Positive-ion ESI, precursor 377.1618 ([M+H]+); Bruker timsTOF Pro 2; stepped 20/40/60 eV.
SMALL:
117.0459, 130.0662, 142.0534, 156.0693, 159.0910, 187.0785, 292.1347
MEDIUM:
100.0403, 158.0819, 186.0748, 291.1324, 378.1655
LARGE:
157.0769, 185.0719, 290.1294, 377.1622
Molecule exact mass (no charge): 376.1535. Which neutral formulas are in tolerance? C16H23F3N4OS (+0.2 ppm), C11H27ClFN6O3P (-2.5 ppm), C21H20N4O3 (+2.6 ppm); 102 CHNOPSFCl formulas within 10 ppm. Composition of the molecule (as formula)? C21H20N4O3. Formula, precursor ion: C21H21N4O3+. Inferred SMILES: Cc1nc2ccc(C(=O)Nc3ccc(CN4CCOC4=O)cc3)cc2nc1C. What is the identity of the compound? 2,3-dimethyl-N-{4-[(2-oxo-1,3-oxazolidin-3-yl)methyl]phenyl}quinoxaline-6-carboxamide.
